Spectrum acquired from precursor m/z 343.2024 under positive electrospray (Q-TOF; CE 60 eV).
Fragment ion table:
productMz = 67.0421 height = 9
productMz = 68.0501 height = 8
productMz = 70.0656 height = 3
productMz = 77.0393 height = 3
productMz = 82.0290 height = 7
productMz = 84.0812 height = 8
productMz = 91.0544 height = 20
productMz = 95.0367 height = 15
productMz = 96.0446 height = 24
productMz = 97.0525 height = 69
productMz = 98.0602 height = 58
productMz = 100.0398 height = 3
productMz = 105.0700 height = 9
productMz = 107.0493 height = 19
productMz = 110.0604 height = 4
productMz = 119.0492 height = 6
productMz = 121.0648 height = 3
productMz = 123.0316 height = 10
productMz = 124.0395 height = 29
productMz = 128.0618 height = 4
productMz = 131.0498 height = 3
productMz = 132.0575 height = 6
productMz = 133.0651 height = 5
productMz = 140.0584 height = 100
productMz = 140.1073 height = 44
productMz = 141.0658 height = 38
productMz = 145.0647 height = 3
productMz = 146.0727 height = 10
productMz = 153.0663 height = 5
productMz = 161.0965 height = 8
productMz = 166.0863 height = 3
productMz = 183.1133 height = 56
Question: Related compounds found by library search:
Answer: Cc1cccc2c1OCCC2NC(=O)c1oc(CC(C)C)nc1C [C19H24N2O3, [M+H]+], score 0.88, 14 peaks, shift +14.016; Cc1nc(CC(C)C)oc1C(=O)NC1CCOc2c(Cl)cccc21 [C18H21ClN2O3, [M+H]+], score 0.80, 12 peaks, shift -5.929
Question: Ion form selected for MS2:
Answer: [M+H]+
Question: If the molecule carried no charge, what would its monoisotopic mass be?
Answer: 342.1943
Question: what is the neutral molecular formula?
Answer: C20H26N2O3
Question: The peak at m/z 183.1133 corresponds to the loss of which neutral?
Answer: C11H12O
Question: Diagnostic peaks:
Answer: 91.0544 = benzyl/tropylium
Question: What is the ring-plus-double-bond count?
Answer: 9
Question: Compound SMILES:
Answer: Cc1nc(CC(C)C)oc1C(=O)NC1CC(C)(C)Oc2ccccc21
